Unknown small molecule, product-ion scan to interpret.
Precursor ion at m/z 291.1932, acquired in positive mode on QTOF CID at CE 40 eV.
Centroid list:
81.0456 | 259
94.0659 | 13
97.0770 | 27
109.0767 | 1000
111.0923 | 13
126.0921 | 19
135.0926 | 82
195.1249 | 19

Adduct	[M+H]+
Formula	C14H22N6O
Name	4-[(3S,4S)-1-[(1-ethyl-1H-imidazol-5-yl)methyl]-4-methoxypyrrolidin-3-yl]-1-methyl-1H-1,2,3-triazole
Smiles	CCn1cncc1CN1CC(OC)C(c2cn(C)nn2)C1
